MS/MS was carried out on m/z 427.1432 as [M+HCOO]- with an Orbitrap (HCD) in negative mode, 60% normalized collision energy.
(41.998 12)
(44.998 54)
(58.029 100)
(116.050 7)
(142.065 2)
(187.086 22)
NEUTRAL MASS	382.1448
CANDIDATE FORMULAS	C13H25ClFN6O2P (+0.2 ppm), C22H23ClN2O2 (+0.5 ppm), C13H19FN10OS (+0.5 ppm), C20H22N4O2S (-3.5 ppm); 58 CHNOPSFCl formulas within 5 ppm
FORMULA	C22H23ClN2O2
FRAGMENTS	41.998 CNO-
SMILES	O=C(CCc1c[nH]c2ccccc12)N1CCC(O)(c2ccc(Cl)cc2)CC1
